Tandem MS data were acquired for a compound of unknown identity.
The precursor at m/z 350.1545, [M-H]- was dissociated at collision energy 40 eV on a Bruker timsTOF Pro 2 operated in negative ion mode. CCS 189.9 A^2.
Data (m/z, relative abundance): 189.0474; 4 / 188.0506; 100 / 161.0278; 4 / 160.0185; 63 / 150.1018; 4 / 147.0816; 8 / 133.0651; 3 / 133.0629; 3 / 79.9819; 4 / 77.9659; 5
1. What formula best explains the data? C17H25N3O3S
2. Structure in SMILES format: CCn1cc(S(=O)(=O)NCC(CC(C)O)c2ccccc2)nc1C
